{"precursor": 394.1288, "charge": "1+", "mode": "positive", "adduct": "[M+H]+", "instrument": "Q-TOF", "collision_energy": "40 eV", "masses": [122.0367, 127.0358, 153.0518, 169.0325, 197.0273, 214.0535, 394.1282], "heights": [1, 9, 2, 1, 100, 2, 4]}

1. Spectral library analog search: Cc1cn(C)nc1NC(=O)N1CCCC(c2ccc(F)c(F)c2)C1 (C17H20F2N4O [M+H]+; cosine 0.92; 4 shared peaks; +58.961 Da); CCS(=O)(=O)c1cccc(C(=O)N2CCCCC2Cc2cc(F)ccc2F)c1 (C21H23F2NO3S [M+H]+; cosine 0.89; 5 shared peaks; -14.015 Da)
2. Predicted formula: C20H21F2NO3S
3. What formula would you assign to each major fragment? 197.0273 C9H9O3S+; 127.0358 C7H5F2+
4. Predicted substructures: amide, sulfone, benzene ring, pyrrolidine, aryl fluoride
5. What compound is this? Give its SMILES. Cc1ccc(C(=O)N2CCCC2Cc2cc(F)ccc2F)cc1S(C)(=O)=O
